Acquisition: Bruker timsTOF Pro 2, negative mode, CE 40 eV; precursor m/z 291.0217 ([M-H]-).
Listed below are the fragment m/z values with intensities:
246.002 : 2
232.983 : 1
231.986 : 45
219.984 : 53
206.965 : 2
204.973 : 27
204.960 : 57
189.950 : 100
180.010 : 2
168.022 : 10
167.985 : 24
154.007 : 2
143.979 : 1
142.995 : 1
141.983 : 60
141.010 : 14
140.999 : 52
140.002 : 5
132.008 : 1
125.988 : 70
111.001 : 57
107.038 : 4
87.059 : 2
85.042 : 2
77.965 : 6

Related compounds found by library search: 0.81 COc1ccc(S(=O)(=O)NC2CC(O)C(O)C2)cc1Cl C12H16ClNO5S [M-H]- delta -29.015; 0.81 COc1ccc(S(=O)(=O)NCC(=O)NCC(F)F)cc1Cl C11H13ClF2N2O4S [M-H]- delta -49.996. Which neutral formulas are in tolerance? C11H8F4N2OS (-1.3 ppm), C10H13ClN2O4S (+1.8 ppm), C13H10Cl2N4 (+2.5 ppm), C9H2F2N8O2 (+7.2 ppm), C10H13ClF4OS (-7.5 ppm); 70 CHNOPSFCl formulas within 10 ppm. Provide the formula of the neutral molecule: C10H13ClN2O4S. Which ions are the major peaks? 231.986 C8H7ClNO3S-; 219.984 C7H7ClNO3S-; 111.001 C6H4Cl-. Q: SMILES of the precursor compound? N(C(C)C(N)=O)S(=O)(=O)c1ccc(OC)c(Cl)c1.
